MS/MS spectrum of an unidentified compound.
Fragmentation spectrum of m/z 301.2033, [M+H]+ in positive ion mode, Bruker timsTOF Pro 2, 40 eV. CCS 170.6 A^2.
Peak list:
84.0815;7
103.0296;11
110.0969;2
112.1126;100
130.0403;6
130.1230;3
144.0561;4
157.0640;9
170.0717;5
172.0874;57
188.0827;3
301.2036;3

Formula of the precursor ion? C17H25N4O+. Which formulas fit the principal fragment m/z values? 172.0874 C10H10N3+, 130.0403 C7H4N3+, 112.1126 C7H14N+, 103.0296 C6H3N2+, 84.0815 C5H10N+. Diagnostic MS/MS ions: 84.0815 = tetrahydropyridinium (piperidine type). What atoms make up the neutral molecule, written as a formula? C17H24N4O. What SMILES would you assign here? C1CCCCN1CCOC1CCN(c2ccc(C#N)cn2)C1. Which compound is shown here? 6-{3-[2-(piperidin-1-yl)ethoxy]pyrrolidin-1-yl}pyridine-3-carbonitrile.
